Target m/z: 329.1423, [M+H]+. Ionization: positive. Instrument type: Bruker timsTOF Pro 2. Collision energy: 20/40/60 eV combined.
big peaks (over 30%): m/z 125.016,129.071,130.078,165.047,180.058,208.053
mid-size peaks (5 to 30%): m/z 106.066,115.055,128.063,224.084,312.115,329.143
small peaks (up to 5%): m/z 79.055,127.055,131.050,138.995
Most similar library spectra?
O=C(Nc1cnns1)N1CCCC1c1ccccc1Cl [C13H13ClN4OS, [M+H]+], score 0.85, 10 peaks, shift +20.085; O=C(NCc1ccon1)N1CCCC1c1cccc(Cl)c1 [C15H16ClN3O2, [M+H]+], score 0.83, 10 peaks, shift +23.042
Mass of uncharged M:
328.1342
Formula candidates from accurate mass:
C14H18F2N4O3 (+1.0 ppm), C19H21ClN2O (+2.4 ppm), C20H16N4O (+8.0 ppm), C13H28O5S2 (-8.5 ppm); 51 CHNOPSFCl formulas within 10 ppm
What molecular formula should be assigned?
C19H21ClN2O
Assign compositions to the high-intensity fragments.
224.084 C12H15ClNO+; 208.053 C11H11ClNO+; 180.058 C10H11ClN+; 165.047 C10H10Cl+; 130.078 C10H10+; 129.071 C10H9+; 125.016 C7H6Cl+; 106.066 C7H8N+
Inferred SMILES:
NC(CC(=O)N1CCCC1c1ccc(Cl)cc1)c1ccccc1
